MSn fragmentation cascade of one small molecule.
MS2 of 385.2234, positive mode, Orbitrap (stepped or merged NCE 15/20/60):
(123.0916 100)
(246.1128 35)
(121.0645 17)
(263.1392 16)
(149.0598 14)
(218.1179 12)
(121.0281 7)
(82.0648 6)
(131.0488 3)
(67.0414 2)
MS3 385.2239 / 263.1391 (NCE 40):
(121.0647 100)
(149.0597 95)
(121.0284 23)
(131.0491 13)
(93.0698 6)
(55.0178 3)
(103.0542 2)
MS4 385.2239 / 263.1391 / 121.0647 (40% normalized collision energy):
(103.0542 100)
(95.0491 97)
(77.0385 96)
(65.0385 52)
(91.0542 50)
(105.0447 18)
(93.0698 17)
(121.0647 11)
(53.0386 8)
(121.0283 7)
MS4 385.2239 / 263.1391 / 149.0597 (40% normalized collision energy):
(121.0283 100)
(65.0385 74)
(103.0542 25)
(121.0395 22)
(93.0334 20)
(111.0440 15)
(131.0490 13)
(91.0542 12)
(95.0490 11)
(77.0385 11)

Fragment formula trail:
C21H29N4O3+, minus C7H10N2 gives C14H19N2O3+, minus C6H10N2O2 gives C8H9O+
C21H29N4O3+, minus C7H10N2 gives C14H19N2O3+, minus C5H10N2O gives C9H9O2+
{"adduct": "[M+H]+", "formula": "C21H28N4O3", "smiles": "CCOc1ccccc1C(=O)N1CCCC1C(=O)NC(C)c1cn(C)nc1C"}
